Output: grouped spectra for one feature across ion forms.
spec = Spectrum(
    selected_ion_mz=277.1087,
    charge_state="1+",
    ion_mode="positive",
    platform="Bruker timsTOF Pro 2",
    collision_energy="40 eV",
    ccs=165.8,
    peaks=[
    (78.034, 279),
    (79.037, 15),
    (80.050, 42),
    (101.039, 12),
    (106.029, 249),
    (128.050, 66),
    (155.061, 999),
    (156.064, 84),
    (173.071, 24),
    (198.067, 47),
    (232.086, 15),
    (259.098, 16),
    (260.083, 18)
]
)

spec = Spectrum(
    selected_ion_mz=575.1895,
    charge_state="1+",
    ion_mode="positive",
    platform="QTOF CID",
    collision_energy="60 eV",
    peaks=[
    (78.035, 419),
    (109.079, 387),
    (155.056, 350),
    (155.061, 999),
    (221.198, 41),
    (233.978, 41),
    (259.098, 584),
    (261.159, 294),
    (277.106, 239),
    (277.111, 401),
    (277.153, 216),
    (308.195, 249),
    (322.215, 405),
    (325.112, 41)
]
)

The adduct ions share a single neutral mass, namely 276.1014 from 277.1087 as [M+H]+; 276.1001 from 575.1895 as [2M+Na]+.
1. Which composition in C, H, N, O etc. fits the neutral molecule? C16H12N4O
2. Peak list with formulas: from the [2M+Na]+ precursor, 259.098 C16H11N4+; 155.061 C10H7N2+; 78.035 C5H4N+
3. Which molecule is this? N-{[2,3'-bipyridin]-6'-yl}pyridine-3-carboxamide
4. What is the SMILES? O=C(Nc1ccc(-c2ccccn2)cn1)c1cccnc1
